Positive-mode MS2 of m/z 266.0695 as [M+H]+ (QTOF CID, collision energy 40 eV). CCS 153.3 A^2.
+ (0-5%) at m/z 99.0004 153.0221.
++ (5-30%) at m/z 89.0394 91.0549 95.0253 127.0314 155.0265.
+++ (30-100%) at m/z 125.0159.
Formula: C12H12ClN3O2. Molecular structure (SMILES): COc1cccc(Cl)c1CNC(=O)c1cc[nH]n1.
